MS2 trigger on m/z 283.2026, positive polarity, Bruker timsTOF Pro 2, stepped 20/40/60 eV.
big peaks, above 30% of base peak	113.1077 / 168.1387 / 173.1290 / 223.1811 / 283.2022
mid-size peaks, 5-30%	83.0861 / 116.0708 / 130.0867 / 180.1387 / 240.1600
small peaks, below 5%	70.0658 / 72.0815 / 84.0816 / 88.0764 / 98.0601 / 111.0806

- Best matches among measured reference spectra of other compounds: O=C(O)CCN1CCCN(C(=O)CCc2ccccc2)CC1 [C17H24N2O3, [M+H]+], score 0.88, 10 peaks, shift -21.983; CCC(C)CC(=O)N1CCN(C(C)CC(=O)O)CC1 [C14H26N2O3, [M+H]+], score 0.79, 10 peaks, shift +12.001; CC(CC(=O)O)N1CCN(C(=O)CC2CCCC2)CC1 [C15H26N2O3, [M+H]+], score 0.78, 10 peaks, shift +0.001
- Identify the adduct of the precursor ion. [M+H]+
- Candidate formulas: C15H26N2O3 (+3.5 ppm), C13H28F2N2S (+4.2 ppm), C10H24F2N6O (-9.4 ppm); 11 CHNOPSFCl formulas within 10 ppm
- Write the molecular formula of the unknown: C15H26N2O3
- Which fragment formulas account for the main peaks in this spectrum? 240.1600 C13H22NO3+, 223.1811 C13H23N2O+, 180.1387 C11H18NO+, 173.1290 C8H17N2O2+, 168.1387 C10H18NO+, 116.0708 C5H10NO2+, 113.1077 C6H13N2+, 83.0861 C6H11+
- Please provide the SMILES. O=C(O)CCN1CCCN(C(=O)CC2CCCC2)CC1
